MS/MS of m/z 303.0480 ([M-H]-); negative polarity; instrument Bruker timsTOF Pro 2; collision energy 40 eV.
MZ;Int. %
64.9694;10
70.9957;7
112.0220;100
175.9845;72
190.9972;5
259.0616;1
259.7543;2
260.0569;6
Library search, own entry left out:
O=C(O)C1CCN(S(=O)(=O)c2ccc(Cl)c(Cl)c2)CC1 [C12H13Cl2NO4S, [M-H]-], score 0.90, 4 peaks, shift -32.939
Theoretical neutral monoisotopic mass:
304.0551
Which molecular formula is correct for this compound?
C11H16N2O4S2
Annotation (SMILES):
Cc1nc(C)c(S(=O)(=O)N2CC(C)C(C(=O)O)C2)s1
Library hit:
rac-(3R,4R)-1-[(2,4-dimethyl-1,3-thiazol-5-yl)sulfonyl]-4-methylpyrrolidine-3-carboxylic acid
